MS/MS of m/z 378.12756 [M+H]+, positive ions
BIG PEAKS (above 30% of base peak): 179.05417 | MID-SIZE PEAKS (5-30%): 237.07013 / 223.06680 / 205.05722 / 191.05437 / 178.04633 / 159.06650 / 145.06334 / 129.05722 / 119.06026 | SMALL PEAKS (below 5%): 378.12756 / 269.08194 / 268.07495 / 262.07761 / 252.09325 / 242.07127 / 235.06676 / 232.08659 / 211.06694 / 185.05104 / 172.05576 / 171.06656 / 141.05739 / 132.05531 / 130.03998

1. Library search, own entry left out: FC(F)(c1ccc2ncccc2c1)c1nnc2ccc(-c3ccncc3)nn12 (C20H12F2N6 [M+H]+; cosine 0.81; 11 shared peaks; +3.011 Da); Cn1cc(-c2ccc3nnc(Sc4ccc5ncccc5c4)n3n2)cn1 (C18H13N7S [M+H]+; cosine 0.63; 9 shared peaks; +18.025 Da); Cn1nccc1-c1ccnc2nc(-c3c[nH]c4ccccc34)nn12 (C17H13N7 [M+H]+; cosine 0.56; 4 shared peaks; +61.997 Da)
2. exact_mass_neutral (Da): 377.1200
3. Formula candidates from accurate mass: C13H27Cl2FN3O2P (+0.2 ppm), C19H13F2N7 (+0.6 ppm), C18H20FN3O3S (-1.7 ppm), C11H26ClFN5O2PS (-3.9 ppm), C12H25ClFN3O5S (+4.1 ppm); 58 CHNOPSFCl formulas within 5 ppm
4. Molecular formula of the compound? C19H13F2N7
5. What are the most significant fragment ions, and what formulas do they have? 179.05417 C10H7F2N+, 178.04633 C10H6F2N+
6. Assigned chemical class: Organoheterocyclic compounds / Quinolines and derivatives
7. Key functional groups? benzene ring, pyridine, pyrazole
8. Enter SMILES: Cn1cc(-c2ccc3nnc(C(F)(F)c4ccc5ncccc5c4)n3n2)cn1
9. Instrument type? Orbitrap ID-X
10. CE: NCE 60
